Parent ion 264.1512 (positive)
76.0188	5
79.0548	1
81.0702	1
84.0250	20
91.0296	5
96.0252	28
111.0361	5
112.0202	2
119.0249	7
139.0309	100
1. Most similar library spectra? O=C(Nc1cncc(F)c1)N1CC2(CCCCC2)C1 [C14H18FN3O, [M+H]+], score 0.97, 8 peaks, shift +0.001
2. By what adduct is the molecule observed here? [M+H]+
3. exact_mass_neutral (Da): 263.1434
4. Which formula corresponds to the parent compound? C14H18FN3O
5. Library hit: 3-cyclobutyl-N-(5-fluoropyridin-3-yl)pyrrolidine-1-carboxamide
6. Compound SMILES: O=C(Nc1cncc(F)c1)N1CCC(C2CCC2)C1
7. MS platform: Bruker timsTOF Pro 2
8. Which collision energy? 60 eV
9. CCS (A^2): 168.5
